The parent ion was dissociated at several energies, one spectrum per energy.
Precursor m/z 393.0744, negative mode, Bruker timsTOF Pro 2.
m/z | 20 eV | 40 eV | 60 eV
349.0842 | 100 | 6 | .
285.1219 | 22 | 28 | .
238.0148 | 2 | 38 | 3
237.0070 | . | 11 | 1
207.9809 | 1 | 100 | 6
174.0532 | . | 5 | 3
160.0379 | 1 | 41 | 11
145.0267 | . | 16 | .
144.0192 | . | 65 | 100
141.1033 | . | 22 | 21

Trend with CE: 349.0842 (C14H16F3N2O3S-) dominant early, 144.0192 (C7H3F3-) dominant late.
Question: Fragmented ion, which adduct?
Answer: [M-H]-
Question: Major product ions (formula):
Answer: 349.0842 C14H16F3N2O3S-, 207.9809 C7H3F3O2S-, 144.0192 C7H3F3-, 141.1033 C7H13N2O-
Question: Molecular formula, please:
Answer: C15H17F3N2O5S
Question: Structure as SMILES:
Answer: CN(C1(C(N)=O)CCCC1)S(=O)(=O)c1ccc(C(=O)O)c(C(F)(F)F)c1
